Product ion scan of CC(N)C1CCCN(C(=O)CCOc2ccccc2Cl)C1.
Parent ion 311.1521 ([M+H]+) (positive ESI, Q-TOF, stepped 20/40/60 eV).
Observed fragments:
77.0382/9 [C6H5+]|84.0805/7 [C5H10N+]|110.9997/10 [C6H4Cl+]|112.1124/96 [C7H14N+]|113.0154/9 [C6H6Cl+]|141.0102/20 [C7H6ClO+]|166.1227/24 [C10H16NO+]|183.0213/8 [C9H8ClO2+]|183.1494/18 [C10H19N2O+]|294.1264/42 [C16H21ClNO2+]|311.1523/100 [C16H24ClN2O2+]
Collision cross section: 165.7
